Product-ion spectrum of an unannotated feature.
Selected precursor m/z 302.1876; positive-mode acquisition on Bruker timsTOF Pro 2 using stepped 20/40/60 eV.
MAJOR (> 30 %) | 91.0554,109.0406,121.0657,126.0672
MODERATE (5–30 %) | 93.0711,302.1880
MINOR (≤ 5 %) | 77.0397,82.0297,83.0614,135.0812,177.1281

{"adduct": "[M+H]+", "neutral_mass": "301.1790", "fragments": "126.0672 C5H8N3O+; 121.0657 C8H9O+; 109.0406 C5H5N2O+; 93.0711 C7H9+; 91.0554 C7H7+", "formula": "C17H23N3O2", "rdbe": "8", "smiles": "COc1ccccc1CC(NC(=O)c1cnn(C)c1)C(C)C"}
